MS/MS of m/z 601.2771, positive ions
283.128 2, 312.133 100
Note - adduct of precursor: [2M+Na]+
Determine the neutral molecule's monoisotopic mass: 289.1426
Give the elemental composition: C15H19N3O3
Instrument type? Bruker timsTOF Pro 2
Which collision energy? 20/40/60 eV combined
CCS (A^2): 226.9
